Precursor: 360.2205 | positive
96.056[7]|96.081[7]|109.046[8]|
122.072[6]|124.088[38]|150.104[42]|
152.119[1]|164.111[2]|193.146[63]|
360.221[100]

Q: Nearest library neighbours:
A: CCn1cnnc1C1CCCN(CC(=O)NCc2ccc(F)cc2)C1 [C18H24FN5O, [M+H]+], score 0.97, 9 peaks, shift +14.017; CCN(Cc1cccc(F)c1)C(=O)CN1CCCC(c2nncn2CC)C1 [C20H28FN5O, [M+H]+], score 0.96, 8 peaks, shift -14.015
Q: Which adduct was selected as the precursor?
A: [M+H]+
Q: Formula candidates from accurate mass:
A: C10H29N7O7 (+1.1 ppm), C19H26FN5O (+3.0 ppm), C11H30FN7O3S (+4.8 ppm), C16H32F3NO2S (+7.3 ppm), C21H29NO4 (+9.9 ppm); 28 CHNOPSFCl formulas within 10 ppm
Q: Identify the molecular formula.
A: C19H26FN5O
Q: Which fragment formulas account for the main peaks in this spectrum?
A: 109.046 C7H6F+; 96.081 C6H10N+
Q: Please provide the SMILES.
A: CCn1cnnc1C1CCCN(CC(=O)N(C)Cc2ccc(F)cc2)C1
Q: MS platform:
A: Bruker timsTOF Pro 2
Q: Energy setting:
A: stepped 20/40/60 eV
Q: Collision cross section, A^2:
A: 189.8
